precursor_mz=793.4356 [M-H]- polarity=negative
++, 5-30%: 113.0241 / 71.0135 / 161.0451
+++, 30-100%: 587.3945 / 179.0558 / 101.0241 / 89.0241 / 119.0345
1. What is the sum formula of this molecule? C42H66O14
2. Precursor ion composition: C42H65O14-
3. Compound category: Prenol lipids / Terpene glycosides
4. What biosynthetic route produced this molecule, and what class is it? Terpenoids > Triterpenoids
5. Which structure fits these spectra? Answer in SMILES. CC1CCC2(C(=O)OC3OC(CO)C(O)C(O)C3O)CCC3(C(=O)O)C(=CCC4C5(C)CCC(OC6OC(C)C(O)C(O)C6O)C(C)(C)C5CCC43C)C2C1C
6. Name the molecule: Quinovic acid 3-O-(6-deoxy-beta-D-glucopyranoside) 28-O-beta-D-glucopyranosyl ester
7. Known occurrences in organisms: Uncaria tomentosa, Tetraena coccinea, Sinoadina racemosa and others
8. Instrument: Orbitrap ID-X
9. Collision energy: NCE 20%
